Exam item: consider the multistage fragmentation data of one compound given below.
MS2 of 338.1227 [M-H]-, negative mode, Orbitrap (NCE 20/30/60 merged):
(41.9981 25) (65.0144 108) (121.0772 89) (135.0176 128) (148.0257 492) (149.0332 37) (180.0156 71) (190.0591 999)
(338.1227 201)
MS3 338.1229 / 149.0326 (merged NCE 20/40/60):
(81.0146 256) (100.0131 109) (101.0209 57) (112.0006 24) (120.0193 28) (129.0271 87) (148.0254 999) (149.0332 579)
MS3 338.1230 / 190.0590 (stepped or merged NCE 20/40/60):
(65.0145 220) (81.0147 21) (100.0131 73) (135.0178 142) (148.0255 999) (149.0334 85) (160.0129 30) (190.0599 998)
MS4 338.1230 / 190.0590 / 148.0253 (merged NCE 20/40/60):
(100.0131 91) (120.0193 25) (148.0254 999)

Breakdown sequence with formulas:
C15H15F3N5O-, minus C10H11N3O gives C5H4F3N2-
C15H15F3N5O-, minus C8H8N2O gives C7H7F3N3-, minus C2H4N gives C5H3F3N2-
Predicted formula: C15H16F3N5O
Annotated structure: Cc1cc(NC(=O)N2CCn3nc(C(F)(F)F)cc3C2)cc(C)n1
